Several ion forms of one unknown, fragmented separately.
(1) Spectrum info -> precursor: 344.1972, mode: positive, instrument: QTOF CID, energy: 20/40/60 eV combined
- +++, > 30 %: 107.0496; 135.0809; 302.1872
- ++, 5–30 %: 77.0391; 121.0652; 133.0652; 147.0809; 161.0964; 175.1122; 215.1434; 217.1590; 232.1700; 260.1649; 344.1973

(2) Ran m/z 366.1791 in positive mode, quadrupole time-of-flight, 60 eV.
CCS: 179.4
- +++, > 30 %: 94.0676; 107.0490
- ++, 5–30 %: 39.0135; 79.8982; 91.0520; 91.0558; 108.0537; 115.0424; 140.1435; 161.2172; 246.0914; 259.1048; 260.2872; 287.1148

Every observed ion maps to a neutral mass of 343.1899 from 344.1972 as [M+H]+; 343.1899 from 366.1791 as [M+Na]+.
Q: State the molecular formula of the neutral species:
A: C19H25N3O3
Q: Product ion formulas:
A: from the [M+H]+ precursor, 302.1872 C17H24N3O2+; 260.1649 C16H22NO2+; 217.1590 C15H21O+; 135.0809 C9H11O+; 107.0496 C7H7O+
Q: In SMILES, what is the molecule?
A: CCOc1ccc(CCC2CCN(C(=O)c3noc(C)n3)CC2)cc1
Q: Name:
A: 4-[2-(4-ethoxyphenyl)ethyl]-1-(5-methyl-1,2,4-oxadiazole-3-carbonyl)piperidine
